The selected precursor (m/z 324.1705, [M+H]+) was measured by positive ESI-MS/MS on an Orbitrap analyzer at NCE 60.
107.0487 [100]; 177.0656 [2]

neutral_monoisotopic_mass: 323.1634. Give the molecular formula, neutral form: C19H21N3O2. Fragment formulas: 107.0487 C7H7O+. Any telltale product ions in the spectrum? 107.0487 = hydroxybenzyl. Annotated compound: 7-METHYL-N-{[4-(PROPAN-2-YLOXY)PHENYL]METHYL}IMIDAZO[1,2-A]PYRIDINE-2-CARBOXAMIDE. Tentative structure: Cc1ccn2cc(C(=O)NCc3ccc(OC(C)C)cc3)nc2c1.
